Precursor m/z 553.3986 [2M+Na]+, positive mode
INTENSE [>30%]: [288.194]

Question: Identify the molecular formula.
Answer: C16H27NO2
Question: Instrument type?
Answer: Bruker timsTOF Pro 2
Question: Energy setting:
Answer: 40 eV
Question: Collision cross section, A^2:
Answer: 240.1
